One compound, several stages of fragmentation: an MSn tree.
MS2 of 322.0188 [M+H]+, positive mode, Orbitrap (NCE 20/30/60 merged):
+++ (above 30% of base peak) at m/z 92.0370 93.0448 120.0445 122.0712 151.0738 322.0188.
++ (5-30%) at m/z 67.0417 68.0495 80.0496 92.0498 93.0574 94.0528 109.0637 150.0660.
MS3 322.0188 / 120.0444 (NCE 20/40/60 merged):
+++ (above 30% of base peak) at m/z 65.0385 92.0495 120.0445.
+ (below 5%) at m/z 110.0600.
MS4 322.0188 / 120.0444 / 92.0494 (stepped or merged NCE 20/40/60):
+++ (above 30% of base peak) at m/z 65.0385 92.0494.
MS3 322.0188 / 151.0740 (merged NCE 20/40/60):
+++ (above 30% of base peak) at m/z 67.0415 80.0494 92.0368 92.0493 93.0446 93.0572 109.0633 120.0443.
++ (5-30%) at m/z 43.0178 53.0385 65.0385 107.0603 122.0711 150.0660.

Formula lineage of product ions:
C13H13BrN3O2+, minus C6H7BrN2O gives C7H6NO+, minus CO gives C6H6N+
C13H13BrN3O2+, minus C6H4BrO gives C7H9N3O+
1. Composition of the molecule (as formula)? C13H12BrN3O2
2. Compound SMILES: O(CC(=O)NN=Cc1ccc[nH]1)c1ccc(Br)cc1
3. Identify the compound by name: 2-(4-bromophenoxy)-N'-(1H-pyrrol-2-ylmethylene)acetohydrazide
